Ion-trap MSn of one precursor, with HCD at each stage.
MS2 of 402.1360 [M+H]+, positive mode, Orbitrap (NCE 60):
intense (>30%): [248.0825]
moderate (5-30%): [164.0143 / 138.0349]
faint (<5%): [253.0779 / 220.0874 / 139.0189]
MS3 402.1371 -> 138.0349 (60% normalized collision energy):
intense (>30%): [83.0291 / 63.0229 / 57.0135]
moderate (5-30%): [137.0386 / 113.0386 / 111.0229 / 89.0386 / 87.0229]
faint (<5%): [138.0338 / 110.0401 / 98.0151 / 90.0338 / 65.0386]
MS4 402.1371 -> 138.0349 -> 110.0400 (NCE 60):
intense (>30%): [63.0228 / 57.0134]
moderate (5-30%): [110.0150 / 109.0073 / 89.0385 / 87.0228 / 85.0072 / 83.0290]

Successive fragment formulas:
C22H17FN5O2+ -(C15H12N4O)-> C7H5FNO+ -(CO)-> C6H5FN+
{"formula": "C22H16FN5O2", "smiles": "NC(=O)c1cc(NC(=O)c2cn(-c3ccccc3)nc2-c2ccncc2)ccc1F"}
